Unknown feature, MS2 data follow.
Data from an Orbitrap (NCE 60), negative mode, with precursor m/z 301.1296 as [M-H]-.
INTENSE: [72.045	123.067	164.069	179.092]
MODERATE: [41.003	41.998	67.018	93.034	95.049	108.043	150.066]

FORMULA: C15H18N4O3
SMILES: Cc1cc(C(=O)Nc2nn(C)c3c2CC(C)C(=O)N3)c(C)o1
